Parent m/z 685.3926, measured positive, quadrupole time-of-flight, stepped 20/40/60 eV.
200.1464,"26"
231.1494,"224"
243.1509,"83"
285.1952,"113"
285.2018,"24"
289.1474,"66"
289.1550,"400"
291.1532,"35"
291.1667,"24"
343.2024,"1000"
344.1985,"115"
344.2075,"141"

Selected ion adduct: [2M+H]+
Empirical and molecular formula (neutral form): C20H26N2O3
Which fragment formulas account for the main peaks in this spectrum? 343.2024 C20H27N2O3+, 289.1550 C16H21N2O3+, 231.1494 C14H19N2O+
Propose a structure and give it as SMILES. C1C(CCN2CCCC2=O)c2ccccc2N1C(=O)COCC1CC1
Identified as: 1-(2-{1-[2-(cyclopropylmethoxy)acetyl]-2,3-dihydro-1H-indol-3-yl}ethyl)pyrrolidin-2-one
